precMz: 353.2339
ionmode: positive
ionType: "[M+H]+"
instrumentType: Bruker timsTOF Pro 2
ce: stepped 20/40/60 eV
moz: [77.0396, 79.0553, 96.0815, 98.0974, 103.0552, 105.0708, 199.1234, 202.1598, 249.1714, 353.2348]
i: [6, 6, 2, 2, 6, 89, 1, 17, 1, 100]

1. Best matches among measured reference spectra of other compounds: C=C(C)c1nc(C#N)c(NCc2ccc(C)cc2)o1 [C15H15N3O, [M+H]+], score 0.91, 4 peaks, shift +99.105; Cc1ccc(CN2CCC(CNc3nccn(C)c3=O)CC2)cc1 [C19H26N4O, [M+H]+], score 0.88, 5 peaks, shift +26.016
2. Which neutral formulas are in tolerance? C13H30ClFN8 (+0.1 ppm), C21H28N4O (+0.9 ppm), C21H36S2 (+2.2 ppm), C20H32O5 (+4.7 ppm), C18H38ClO2P (-9.0 ppm); 27 CHNOPSFCl formulas within 10 ppm
3. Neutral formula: C21H28N4O
4. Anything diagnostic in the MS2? 77.0396 = phenyl
5. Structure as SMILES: CC(=O)N(Cc1cncnc1)C1CCCN(Cc2ccc(C)cc2)CC1
6. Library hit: N-{1-[(4-methylphenyl)methyl]azepan-4-yl}-N-[(pyrimidin-5-yl)methyl]acetamide
